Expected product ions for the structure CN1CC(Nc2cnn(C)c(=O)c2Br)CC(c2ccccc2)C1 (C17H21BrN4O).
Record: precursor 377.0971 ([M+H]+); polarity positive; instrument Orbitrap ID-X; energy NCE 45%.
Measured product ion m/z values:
strong (>30%): 160.112 174.128
medium (5-30%): 44.050 70.065 91.054 117.070 131.086 132.081 133.089 143.086 179.093
weak (<5%): 105.070 128.062 146.097 150.067 259.020
